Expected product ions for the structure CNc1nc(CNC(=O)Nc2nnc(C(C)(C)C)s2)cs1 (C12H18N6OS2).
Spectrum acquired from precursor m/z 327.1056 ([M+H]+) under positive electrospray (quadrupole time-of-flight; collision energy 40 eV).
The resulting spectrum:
High, >30%:
127.0334 / 184.0549
Mid, 5-30%:
158.0754 / 83.0607 / 129.0292 / 127.9919
Low, <5%:
97.0405 / 141.0492 / 100.0221 / 186.0513
